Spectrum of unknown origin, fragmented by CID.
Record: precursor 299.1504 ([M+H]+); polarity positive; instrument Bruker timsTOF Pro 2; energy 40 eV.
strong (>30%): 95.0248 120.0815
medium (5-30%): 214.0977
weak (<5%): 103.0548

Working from [M+H]+: M = 299.1504 - 1.0073 = 298.1431 Da.
Elemental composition C16H18N4O2 (+0.5 ppm, RDBE 10), picked from 29 formulas within 10 ppm.
Given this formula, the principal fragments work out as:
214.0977 C12H12N3O+, loss of C4H7NO
120.0815 C8H10N+, loss of C8H9N3O2; phenylalanine immonium
95.0248 C4H3N2O+, loss of C12H16N2O
Fragment-to-structure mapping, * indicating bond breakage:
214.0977 *C(Cc1ccccc1)NC(=O)c1cc[nH]n1
120.0815 *NC(*)Cc1ccccc1
95.0248 *C(=O)c1cc[nH]n1
Result: N-cyclopropyl-3-phenyl-2-[(1H-pyrazol-3-yl)formamido]propanamide | C16H18N4O2 | O=C(NC(Cc1ccccc1)C(=O)NC1CC1)c1cc[nH]n1
